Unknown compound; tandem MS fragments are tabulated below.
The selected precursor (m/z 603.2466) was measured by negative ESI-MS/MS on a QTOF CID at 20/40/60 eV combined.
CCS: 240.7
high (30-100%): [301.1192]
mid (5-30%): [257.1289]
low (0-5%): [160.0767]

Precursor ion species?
[2M-H]-
Looking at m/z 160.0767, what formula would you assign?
C10H10NO-
Identify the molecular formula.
C16H18N2O4
Contained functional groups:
carboxylic acid, amide, lactam, benzene ring
Tentative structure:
O=C(NC1CC(C(=O)O)C1)c1ccc(N2CCCC2=O)cc1
